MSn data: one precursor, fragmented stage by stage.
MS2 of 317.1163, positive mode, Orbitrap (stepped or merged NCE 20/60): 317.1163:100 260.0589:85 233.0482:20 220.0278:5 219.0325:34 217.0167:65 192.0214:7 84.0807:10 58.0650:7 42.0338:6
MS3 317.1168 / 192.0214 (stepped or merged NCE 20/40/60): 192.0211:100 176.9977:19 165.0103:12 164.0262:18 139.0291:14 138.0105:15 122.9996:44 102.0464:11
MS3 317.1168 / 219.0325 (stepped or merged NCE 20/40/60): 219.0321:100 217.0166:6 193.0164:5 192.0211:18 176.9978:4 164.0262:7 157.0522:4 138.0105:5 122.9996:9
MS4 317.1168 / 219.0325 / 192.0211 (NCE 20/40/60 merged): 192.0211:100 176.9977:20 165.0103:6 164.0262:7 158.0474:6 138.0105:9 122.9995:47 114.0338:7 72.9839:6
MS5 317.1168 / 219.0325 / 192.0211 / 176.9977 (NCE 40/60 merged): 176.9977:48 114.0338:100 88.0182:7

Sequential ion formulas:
C16H18ClN4O+, minus C5H10N2 gives C11H8ClN2O+, minus CHN gives C10H7ClNO+, minus CH3 gives C9H4ClNO+
Adduct: [M+H]+
Formula: C16H17ClN4O
Smiles: Cc1nc(N2CCN(C)CC2)c2oc3ccc(Cl)cc3c2n1
Name: H4 Receptor antagonist 1
